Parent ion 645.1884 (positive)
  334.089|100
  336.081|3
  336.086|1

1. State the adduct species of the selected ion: [2M+Na]+
2. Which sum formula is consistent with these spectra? C15H18FNO3S
3. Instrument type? Bruker timsTOF Pro 2
4. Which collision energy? 60 eV
5. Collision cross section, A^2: 250.3
